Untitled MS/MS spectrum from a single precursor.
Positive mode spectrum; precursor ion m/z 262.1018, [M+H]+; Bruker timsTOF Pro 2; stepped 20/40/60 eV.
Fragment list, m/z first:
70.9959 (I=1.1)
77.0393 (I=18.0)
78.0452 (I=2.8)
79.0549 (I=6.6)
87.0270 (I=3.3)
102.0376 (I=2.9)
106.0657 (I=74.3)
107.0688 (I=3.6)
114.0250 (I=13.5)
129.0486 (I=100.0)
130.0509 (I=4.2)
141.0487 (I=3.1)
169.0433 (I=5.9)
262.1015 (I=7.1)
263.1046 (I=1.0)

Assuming [M+H]+, subtracting the adduct gives 262.1018 - 1.0073 = 261.0945 Da for the neutral.
Taking C13H15N3OS from the 23 candidates at 10 ppm (+3.6 ppm error, RDBE 8).
So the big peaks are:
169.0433 C7H9N2OS+, loss of C6H7N
141.0487 C6H9N2S+, loss of C7H7NO
129.0486 C5H9N2S+, loss of C8H7NO
114.0250 C4H6N2S+, loss of C9H10NO
106.0657 C7H8N+, loss of C6H8N2OS
79.0549 C6H7+, loss of C7H9N3OS
77.0393 C6H5+, loss of C7H11N3OS; phenyl
Observed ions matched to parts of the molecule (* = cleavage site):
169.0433 *CC(=O)Nc1nc(CC)cs1
129.0486 *Nc1nc(CC)cs1
114.0250 *Cc1csc(N*)n1
106.0657 *CNc1ccccc1
In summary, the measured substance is CCc1csc(NC(=O)CNc2ccccc2)n1, of composition C13H15N3OS.
